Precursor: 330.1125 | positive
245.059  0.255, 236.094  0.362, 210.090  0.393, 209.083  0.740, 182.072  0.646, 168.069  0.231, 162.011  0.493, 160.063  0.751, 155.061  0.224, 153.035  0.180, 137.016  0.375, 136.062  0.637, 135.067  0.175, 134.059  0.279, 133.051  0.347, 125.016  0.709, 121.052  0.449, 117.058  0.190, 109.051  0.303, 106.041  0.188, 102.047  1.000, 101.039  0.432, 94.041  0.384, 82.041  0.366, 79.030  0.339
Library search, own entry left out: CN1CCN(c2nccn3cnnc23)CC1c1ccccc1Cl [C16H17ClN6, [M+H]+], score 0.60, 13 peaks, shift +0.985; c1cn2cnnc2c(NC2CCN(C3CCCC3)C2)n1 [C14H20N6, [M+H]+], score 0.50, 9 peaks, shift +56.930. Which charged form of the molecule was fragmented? [M+H]+. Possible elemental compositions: C10H20FN3O6S (-1.4 ppm), C16H16ClN5O (+2.7 ppm), C12H21ClFNO6 (+3.3 ppm), C9H12F5N7O (+8.7 ppm); 62 CHNOPSFCl formulas within 10 ppm. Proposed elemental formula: C16H16ClN5O. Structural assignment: CC1COC(c2cccc(Cl)c2)CN1c1nccn2cnnc12. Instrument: Bruker timsTOF Pro 2. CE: 60 eV. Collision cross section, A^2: 168.8.
